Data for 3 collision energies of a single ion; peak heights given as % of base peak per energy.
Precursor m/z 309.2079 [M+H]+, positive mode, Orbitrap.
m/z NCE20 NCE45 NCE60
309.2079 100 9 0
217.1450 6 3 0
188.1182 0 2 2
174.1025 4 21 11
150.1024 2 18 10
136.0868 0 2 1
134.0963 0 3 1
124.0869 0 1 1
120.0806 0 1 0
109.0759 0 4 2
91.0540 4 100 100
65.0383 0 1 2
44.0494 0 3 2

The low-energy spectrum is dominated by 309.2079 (C19H25N4+), the high-energy spectrum by 91.0540 (C7H7+).
MS2 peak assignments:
174.1025 C10H12N3+, 150.1024 C8H12N3+, 91.0540 C7H7+
Elemental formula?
C19H24N4
Structure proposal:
Cc1cc(C)nc(N2CC3CN(Cc4ccccc4)CC3C2)n1
